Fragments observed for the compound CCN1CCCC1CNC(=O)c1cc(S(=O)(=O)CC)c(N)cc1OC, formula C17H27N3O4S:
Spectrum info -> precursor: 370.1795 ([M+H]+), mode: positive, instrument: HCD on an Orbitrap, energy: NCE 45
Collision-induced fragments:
moz: [112.1119,196.0063,214.0169,242.0480]
intensity: [25,11,6,100]
ann: ["C7H14N+","C8H6NO3S+","C8H8NO4S+","C10H12NO4S+"]
